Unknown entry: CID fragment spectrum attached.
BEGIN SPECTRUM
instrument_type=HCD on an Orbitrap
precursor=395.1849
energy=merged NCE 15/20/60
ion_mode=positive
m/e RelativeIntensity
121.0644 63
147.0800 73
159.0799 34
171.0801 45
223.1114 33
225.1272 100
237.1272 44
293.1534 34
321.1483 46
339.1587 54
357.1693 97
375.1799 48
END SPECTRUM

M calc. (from [M+H]+): 395.1849 - 1.0073 = 394.1776 Da
Accurate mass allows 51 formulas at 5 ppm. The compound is C21H27FO6 (-3.9 ppm, 8 rings plus double bonds).
Product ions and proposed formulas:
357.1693 C21H25O5+, loss of FH3O
339.1587 C21H23O4+, loss of FH5O2
225.1272 C16H17O+, loss of C5H11FO5
147.0800 C10H11O+, loss of C11H17FO5
121.0644 C8H9O+, loss of C13H19FO5
Top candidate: triamcinolone, C21H27FO6, SMILES CC12C=CC(=O)C=C1CCC1C3CC(O)C(O)(C(=O)CO)C3(C)CC(O)C12F
Name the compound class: Hydroxysteroids
